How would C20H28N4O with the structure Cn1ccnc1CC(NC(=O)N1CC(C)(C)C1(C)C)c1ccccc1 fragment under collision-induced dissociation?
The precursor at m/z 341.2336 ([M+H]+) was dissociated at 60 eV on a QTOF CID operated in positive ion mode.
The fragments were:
- MAJOR, above 30% of base peak: 185.1082 [C12H13N2+]
- MODERATE, 5-30%: 83.0606 [C4H7N2+], 96.0687 [C5H8N2+], 103.0551 [C8H7+], 144.0813, 169.0772 [C11H9N2+], 170.0840 [C11H10N2+], 183.0922 [C12H11N2+]
CCS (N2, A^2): 189.3
